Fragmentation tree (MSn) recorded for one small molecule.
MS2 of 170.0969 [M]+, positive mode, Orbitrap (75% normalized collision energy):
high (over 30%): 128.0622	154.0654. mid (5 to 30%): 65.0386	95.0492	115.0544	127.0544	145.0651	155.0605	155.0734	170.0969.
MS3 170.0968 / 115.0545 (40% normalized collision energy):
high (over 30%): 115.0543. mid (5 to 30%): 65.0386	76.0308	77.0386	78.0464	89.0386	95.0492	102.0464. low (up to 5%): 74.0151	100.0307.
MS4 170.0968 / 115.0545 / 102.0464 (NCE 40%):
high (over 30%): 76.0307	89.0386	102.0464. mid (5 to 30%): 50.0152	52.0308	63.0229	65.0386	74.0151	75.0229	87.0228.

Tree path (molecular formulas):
C12H12N+, minus C3H5N gives C9H7+, minus CH gives C8H6+
Elemental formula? C12H12N+. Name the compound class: Organoheterocyclic compounds > Pyridines and derivatives > Phenylpyridines. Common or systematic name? Cyperquat. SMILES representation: C[n+]1ccc(-c2ccccc2)cc1.
